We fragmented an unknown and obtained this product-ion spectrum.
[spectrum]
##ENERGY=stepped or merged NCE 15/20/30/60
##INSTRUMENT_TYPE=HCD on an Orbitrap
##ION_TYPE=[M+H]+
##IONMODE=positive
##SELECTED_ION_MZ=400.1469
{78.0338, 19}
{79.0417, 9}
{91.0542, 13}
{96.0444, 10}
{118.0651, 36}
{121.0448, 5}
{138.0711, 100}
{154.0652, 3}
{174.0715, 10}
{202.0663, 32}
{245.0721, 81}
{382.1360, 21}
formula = C21H19F2N3O3
smiles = O=C(NCc1ccc(Oc2cccnc2)c(F)c1)NCC(O)c1ccc(F)cc1
